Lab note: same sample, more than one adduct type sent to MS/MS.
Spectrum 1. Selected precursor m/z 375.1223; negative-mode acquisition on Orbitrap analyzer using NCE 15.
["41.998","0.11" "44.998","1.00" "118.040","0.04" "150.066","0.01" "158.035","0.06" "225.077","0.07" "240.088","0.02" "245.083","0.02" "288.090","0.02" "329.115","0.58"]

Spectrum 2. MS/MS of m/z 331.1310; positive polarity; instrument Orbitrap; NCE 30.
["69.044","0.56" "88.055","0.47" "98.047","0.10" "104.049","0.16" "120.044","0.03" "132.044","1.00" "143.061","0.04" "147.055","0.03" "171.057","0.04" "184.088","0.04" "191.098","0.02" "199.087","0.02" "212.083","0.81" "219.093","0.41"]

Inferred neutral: 330.1241 from 375.1223 as [M+HCOO]-; 330.1237 from 331.1310 as [M+H]+
Formula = C15H15FN6O2
Fragments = from the [M+HCOO]- precursor, 329.115 C15H14FN6O2-; 41.998 CNO-
Smiles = Cc1noc(C2CC(F)CN2C(=O)Cn2nnc3ccccc32)n1
